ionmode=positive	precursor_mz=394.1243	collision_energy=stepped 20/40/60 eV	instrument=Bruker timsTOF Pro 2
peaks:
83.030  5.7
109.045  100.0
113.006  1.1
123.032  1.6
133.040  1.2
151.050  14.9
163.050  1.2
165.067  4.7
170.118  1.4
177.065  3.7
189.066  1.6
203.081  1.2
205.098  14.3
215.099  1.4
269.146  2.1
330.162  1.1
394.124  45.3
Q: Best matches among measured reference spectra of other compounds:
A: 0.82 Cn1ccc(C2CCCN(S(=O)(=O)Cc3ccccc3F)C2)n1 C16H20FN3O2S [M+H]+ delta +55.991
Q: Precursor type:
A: [M+H]+
Q: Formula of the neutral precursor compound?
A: C18H20FN3O4S
Q: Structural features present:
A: carboxylic acid; sulfonamide; benzene ring; pyridine; piperidine; aryl fluoride
Q: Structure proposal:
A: O=C(O)c1ccc(N2CCC(NS(=O)(=O)Cc3ccc(F)cc3)CC2)nc1
Q: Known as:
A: 6-{4-[(4-fluorophenyl)methanesulfonamido]piperidin-1-yl}pyridine-3-carboxylic acid
